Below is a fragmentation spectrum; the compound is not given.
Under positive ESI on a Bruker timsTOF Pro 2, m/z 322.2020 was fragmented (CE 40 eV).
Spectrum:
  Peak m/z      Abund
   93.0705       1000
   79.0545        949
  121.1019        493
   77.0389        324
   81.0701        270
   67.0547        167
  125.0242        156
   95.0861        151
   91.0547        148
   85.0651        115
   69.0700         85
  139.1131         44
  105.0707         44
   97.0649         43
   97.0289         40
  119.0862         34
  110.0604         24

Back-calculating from [M+H]+, 322.2020 - 1.0073 yields a neutral mass of 321.1947 Da.
How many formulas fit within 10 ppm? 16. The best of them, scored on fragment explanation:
C19H23N5 -1.9 ppm, 91%
C18H27NO4 +2.2 ppm, 100%
C16H24FN5O -5.5 ppm, 95%
C18H27NO4 explains the most fragment signal, so it is taken as the formula (+2.2 ppm, 6 rings plus double bonds).
Working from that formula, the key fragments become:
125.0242 C6H5O3+, loss of C12H23NO
121.1019 C9H13+, loss of C9H15NO4
95.0861 C7H11+, loss of C11H17NO4
93.0705 C7H9+, loss of C11H19NO4
91.0547 C7H7+, loss of C11H21NO4
81.0701 C6H9+, loss of C12H19NO4
79.0545 C6H7+, loss of C12H21NO4
77.0389 C6H5+, loss of C12H23NO4
67.0547 C5H7+, loss of C13H21NO4
Fragment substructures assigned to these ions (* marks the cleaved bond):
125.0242 *Cc1cc(=O)c(O)co1
121.1019 *C1CC(*)C12CCCCC2
81.0701 *C1(*)CCCCC1
79.0545 *C1(*)CCCCC1
Everything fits CCOC1CC(N(C)Cc2cc(=O)c(O)co2)C12CCCCC2, a C18H27NO4 molecule.
Without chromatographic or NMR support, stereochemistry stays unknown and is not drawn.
